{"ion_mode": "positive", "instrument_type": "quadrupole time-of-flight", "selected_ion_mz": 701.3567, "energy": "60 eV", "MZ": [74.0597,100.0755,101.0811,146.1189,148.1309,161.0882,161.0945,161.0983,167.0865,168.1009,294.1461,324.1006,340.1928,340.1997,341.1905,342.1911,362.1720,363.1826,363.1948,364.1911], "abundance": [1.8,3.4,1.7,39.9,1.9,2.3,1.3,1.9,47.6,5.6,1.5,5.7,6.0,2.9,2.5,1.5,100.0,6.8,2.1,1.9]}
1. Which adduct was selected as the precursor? [2M+Na]+
2. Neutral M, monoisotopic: 339.1834
3. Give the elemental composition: C21H25NO3
4. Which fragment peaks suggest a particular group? 100.0755 = methylene-morpholinium
5. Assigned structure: CCOCC1CN(C(=O)C(c2ccccc2)c2ccccc2)CCO1
6. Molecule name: 1-[2-(ethoxymethyl)morpholin-4-yl]-2,2-diphenylethan-1-one
